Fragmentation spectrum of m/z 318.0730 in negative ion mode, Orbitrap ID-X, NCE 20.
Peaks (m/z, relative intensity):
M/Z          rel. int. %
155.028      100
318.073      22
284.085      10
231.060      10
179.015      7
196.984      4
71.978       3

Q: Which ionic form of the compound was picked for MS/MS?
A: [M-H]-
Q: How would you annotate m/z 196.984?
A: C7H5N2OS2-
Q: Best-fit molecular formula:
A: C15H17N3OS2
Q: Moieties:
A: amide, benzene ring, thiophene
Q: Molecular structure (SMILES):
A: Cc1cc(C(=O)NNC(=S)NC(C)c2ccccc2)cs1
